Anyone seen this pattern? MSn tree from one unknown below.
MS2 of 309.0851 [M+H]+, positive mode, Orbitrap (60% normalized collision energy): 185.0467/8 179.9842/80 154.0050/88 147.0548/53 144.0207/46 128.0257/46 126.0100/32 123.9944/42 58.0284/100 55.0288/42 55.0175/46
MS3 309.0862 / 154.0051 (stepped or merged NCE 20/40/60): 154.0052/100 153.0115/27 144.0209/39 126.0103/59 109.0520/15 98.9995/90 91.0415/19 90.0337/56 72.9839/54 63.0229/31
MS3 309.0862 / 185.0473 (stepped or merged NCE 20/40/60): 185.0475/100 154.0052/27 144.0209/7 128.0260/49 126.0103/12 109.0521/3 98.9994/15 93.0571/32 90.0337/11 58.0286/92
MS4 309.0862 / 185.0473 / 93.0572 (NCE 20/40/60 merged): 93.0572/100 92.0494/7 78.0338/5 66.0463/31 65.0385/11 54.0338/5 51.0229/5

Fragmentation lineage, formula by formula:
C12H14ClN6O2+, minus C5H9N5O gives C7H5ClNO+
C12H14ClN6O2+, minus C4H4N4O gives C8H10ClN2O+
- Which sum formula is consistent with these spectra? C12H13ClN6O2
- What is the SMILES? CNC(=O)c1cc(NC(=O)CCn2cnnn2)ccc1Cl
